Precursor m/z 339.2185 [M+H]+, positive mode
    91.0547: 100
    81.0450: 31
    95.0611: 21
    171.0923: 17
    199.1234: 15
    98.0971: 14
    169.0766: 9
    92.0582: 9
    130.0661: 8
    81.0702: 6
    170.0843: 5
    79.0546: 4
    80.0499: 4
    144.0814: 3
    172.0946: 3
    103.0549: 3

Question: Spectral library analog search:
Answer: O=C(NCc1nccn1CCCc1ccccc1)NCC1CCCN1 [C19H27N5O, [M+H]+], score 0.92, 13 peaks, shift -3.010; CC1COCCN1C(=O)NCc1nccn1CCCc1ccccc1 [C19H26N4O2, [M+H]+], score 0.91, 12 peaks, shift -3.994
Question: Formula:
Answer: C20H26N4O
Question: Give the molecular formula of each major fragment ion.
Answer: 199.1234 C13H15N2+; 98.0971 C6H12N+; 95.0611 C5H7N2+; 91.0547 C7H7+; 81.0450 C4H5N2+
Question: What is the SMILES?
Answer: O=C(NCc1nccn1CCCc1ccccc1)N1CC2CCC1C2
Question: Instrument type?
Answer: Bruker timsTOF Pro 2
Question: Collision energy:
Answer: 60 eV
Question: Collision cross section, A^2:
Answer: 183.8
